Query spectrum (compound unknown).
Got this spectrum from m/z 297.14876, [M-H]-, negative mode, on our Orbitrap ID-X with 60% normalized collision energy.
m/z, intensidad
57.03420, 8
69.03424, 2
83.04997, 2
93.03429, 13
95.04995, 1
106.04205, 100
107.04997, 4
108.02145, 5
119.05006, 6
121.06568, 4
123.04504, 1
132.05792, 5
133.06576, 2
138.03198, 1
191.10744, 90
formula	C19H22O3
smiles	O=C(CCCCc1ccc(O)cc1)CCc1ccc(O)cc1
name	Acerogenin G
reported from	Parthenocissus tricuspidata, Curcuma kwangsiensis and others
